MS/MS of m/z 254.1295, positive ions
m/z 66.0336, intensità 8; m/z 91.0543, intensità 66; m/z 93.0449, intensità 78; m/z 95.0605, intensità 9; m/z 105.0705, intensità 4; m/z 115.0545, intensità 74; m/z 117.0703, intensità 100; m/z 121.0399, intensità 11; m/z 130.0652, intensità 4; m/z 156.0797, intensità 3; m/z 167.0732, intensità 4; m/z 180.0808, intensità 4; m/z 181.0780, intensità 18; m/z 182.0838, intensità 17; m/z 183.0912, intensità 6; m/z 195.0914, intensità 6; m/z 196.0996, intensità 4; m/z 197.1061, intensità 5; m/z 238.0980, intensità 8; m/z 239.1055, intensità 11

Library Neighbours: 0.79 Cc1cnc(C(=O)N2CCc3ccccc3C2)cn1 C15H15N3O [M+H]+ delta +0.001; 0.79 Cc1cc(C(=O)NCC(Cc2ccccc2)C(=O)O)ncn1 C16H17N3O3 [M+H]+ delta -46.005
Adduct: [M+H]+
Candidate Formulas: C15H15N3O (+2.8 ppm), C14H20ClNO (-4.4 ppm), C11H21ClFNO2 (-8.9 ppm); 11 CHNOPSFCl formulas within 10 ppm
Formula: C15H15N3O
Smiles: Cc1cnc(C(=O)NCC2Cc3ccccc32)cn1
Name: N-({bicyclo[4.2.0]octa-1,3,5-trien-7-yl}methyl)-5-methylpyrazine-2-carboxamide
Instrument: Bruker timsTOF Pro 2
Collision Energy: 40 eV
Ccs: 154.5
